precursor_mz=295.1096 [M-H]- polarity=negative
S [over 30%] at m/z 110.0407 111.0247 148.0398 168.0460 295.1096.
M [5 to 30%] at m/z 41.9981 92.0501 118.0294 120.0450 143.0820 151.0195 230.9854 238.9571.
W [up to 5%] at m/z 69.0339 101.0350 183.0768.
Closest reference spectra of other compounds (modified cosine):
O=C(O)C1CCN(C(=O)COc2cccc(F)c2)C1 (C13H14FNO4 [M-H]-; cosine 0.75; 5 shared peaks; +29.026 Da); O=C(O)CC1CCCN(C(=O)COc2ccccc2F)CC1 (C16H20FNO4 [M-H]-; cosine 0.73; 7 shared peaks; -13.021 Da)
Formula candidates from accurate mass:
C14H17FN2O4 (-1.2 ppm), C9H18ClFN6O2 (+1.7 ppm), C15H21O4P (-2.9 ppm), C16H21ClO3 (-3.5 ppm), C9H20N4O5S (+4.8 ppm); 15 CHNOPSFCl formulas within 5 ppm
Give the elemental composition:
C14H17FN2O4
Which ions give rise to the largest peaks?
148.0398 C8H6NO2-; 120.0450 C7H6NO-; 111.0247 C6H4FO-
Indicative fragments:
41.9981 = cyanate
In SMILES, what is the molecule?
NC(=O)C1(O)CCN(C(=O)COc2ccccc2F)CC1
So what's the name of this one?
1-[2-(2-fluorophenoxy)acetyl]-4-hydroxypiperidine-4-carboxamide
Instrument:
Orbitrap ID-X
Which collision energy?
merged NCE 20/30/60
